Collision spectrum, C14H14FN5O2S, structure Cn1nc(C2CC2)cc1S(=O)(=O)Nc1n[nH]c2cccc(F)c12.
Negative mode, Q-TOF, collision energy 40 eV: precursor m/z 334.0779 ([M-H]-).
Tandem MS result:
120.026|9,
121.077|100,
185.039|23,
334.079|7
Ion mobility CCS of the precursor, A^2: 173.6
